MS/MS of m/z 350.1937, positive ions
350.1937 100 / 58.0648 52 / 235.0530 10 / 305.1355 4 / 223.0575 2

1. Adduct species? [M+H-H2O]+
2. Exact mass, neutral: 367.1970
3. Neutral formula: C23H29NOS
4. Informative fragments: 58.0648 = dimethyliminium
5. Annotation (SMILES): CN(C)CC1CCCCC1C1(O)c2ccccc2CSc2ccccc21
6. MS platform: Orbitrap ID-X
7. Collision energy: NCE 20
